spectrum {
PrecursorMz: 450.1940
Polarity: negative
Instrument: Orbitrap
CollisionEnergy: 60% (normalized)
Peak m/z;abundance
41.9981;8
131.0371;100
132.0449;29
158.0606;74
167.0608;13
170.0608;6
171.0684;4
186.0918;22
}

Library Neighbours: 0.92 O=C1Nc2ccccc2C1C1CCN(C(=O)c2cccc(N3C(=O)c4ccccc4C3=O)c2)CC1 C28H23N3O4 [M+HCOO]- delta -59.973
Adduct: [M-H]-
Formula: C27H25N5O2
Diagnostic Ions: 41.9981 = cyanate
Rdbe: 18
Smiles: Cc1nn(-c2ccccc2)c2nc(C(=O)N3CCC(C4C(=O)Nc5ccccc54)CC3)ccc12
